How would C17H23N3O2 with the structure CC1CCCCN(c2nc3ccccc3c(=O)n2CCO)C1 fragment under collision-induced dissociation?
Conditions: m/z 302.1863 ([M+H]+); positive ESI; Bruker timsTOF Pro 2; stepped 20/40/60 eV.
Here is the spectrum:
Strong (>30%) at m/z 146.0246; 189.0668; 302.1871.
Medium (5-30%) at m/z 90.0345.
Weak (<5%) at m/z 114.1282; 145.0408.
